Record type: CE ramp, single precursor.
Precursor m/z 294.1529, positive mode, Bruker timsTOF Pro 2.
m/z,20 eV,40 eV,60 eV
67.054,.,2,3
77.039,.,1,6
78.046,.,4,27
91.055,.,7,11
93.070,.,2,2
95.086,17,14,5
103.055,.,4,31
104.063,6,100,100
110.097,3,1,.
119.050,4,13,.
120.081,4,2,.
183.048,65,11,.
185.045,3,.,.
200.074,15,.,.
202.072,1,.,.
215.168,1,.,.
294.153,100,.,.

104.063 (C8H8+) becomes the base peak at high energy, while 294.153 (C16H24NO2S+) holds that role at low energy.
1. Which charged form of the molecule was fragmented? [M+H]+
2. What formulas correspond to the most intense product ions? 200.074 C9H14NO2S+; 183.048 C9H11O2S+; 104.063 C8H8+; 103.055 C8H7+; 95.086 C7H11+; 91.055 C7H7+; 78.046 C6H6+
3. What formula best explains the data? C16H23NO2S
4. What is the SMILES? c1(CNC2CC3CCC2C3)ccc(CS(C)(=O)=O)cc1
